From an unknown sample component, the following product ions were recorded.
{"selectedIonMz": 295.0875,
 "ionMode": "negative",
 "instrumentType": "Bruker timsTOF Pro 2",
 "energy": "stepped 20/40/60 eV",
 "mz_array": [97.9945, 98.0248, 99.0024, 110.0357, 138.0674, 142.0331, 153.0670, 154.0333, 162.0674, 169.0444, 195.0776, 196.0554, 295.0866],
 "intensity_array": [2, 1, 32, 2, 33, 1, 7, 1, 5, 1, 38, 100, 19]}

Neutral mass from [M-H]-: 295.0875 + 1.0073 = 296.0948 Da.
Taking C12H16N4O3S from the 41 candidates at 10 ppm (+1.6 ppm error, RDBE 7).
Main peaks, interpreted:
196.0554 C8H10N3OS-, loss of C4H5NO2
195.0776 C9H11N2O3-, loss of C3H4N2S
153.0670 C7H9N2O2-, loss of C5H6N2OS
138.0674 C6H8N3O-, loss of C6H7NO2S
99.0024 C3H3N2S-, loss of C9H12N2O3
Suggested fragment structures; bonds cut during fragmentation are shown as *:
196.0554 *N1CCCC1C(=O)Nc1nccs1
195.0776 *C(=O)C1CCCN1C(=O)CNC(C)=O
99.0024 *Nc1nccs1
Conclusion: 1-(2-acetamidoacetyl)-N-(1,3-thiazol-2-yl)pyrrolidine-2-carboxamide, C12H16N4O3S, CC(=O)NCC(=O)N1CCCC1C(=O)Nc1nccs1.
